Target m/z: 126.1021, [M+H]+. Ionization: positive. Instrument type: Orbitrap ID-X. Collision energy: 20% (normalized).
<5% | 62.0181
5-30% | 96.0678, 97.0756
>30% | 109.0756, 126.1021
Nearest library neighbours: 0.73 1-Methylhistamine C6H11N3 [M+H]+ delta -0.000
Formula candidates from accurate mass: C6H11N3 (-3.8 ppm)
Which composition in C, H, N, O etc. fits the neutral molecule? C6H11N3
Fragment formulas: 109.0756 C6H9N2+, 97.0756 C5H9N2+, 96.0678 C5H8N2+
Neutral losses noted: H3N (ammonia) to 109.0756
What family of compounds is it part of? Azoles
Identify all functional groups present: primary amine; imidazole
State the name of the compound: 3-Methylhistamine
Please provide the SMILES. Cn1cncc1CCN
